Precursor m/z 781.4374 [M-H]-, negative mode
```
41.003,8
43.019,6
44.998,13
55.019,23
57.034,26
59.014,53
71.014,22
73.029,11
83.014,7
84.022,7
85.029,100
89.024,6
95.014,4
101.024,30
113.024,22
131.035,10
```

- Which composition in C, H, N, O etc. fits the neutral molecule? C41H66O14
- Informative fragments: 113.024 = hexuronic-acid or hexose ring fragment; 59.014 = acetate or sugar cross-ring ion
- Determine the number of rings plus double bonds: 9
- Which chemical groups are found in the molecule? carboxylic acid, alcohol, glycoside, steroid-type tetracycle
- Putative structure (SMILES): CC(=CCCC(C)C1CC(O)C2(C)C3CCC4C(C)(C)C(OC5OCC(O)C(O)C5OC5OC(CO)C(O)C(O)C5O)CCC45CC35CC(O)C12C)C(=O)O
- Instrument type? Orbitrap ID-X, MSn scans merged into one pseudo-MS2
- CE: stepped or merged NCE 20/40/45/60
